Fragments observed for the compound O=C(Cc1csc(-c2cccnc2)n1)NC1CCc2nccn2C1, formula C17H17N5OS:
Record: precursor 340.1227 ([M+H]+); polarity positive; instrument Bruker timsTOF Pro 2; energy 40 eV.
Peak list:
69.045 = 6 | 70.065 = 3 | 70.995 = 3 | 81.045 = 6 | 82.053 = 8 | 83.060 = 5 | 95.060 = 39 | 106.053 = 7 | 119.061 = 13 | 121.076 = 100
138.103 = 59 | 139.087 = 36 | 164.082 = 43 | 175.033 = 54 | 177.030 = 3 | 177.048 = 3 | 202.043 = 3 | 203.028 = 23 | 322.112 = 6 | 340.122 = 42
